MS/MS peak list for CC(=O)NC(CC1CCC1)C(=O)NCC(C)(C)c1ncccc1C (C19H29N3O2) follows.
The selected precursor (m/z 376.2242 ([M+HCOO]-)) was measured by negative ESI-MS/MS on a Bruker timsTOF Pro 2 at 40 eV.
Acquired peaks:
over 30%: 134.097 195.114 288.209
5 to 30%: 330.219
up to 5%: 331.213
Collision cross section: 193.9
